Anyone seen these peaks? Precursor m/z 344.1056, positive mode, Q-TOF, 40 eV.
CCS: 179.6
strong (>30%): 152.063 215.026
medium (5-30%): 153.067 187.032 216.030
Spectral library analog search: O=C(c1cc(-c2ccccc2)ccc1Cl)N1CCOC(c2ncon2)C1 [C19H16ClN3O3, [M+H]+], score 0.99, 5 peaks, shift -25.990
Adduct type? [M+H]+
Exact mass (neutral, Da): 343.0975
Best-fit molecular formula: C19H18ClNO3
Note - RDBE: 11
Groups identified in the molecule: carboxylic acid, amide, benzene ring, aryl chloride
Compound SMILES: O=C(NC(CC1CC1)C(=O)O)c1cc(-c2ccccc2)ccc1Cl
